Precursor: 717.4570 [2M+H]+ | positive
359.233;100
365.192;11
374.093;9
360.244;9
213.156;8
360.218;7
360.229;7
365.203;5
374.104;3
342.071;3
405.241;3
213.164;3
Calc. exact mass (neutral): 358.2256. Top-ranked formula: C21H30N2O3. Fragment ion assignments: 359.233 C21H31N2O3+. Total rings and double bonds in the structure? 8. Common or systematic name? (2R,3R)-2-({1-[2-(2-ethylphenyl)acetyl]piperidin-4-yl}methyl)oxolane-3-carboxamide. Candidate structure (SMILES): CCc1ccccc1CC(=O)N1CCC(CC2OCCC2C(N)=O)CC1. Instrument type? Bruker timsTOF Pro 2. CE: 40 eV. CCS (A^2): 270.6.
